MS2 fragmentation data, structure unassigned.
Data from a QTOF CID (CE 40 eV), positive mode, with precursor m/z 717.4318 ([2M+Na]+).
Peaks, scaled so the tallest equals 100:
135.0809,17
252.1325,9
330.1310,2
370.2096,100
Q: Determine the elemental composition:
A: C19H29N3O3
Q: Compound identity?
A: 1-[(4-ethyl-3,4-dihydro-2H-1,4-benzoxazin-2-yl)methyl]-1-methyl-3-[1-(oxolan-2-yl)ethyl]urea
Q: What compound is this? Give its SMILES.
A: CCN1CC(CN(C)C(=O)NC(C)C2CCCO2)Oc2ccccc21
